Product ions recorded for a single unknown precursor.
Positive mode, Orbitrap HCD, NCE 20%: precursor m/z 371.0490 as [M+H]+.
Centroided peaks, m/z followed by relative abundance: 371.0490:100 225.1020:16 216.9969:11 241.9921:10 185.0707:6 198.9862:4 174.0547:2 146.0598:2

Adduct [M+H]+ -> M = 371.0490 - 1.0073 = 370.0417 Da
Allowing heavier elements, C17H15BrN4O fits at -3.2 ppm (RDBE 12).
Diagnostic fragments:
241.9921 C8H9BrN3O+, loss of C9H7N
225.1020 C14H13N2O+, loss of C3H3BrN2
198.9862 C7H8BrN2+, loss of C10H8N2O
185.0707 C11H9N2O+, loss of C6H7BrN2
Structural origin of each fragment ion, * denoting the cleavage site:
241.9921 *C(=O)N1CC(Cn2cc(Br)cn2)C1
225.1020 *CC1CN(C(=O)c2ccc3ccccc3n2)C1
198.9862 *CC(C*)Cn1cc(Br)cn1
Solution: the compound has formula C17H15BrN4O and SMILES Brc1cnn(CC2CN(C(=O)c3ccc4ccccc4n3)C2)c1.
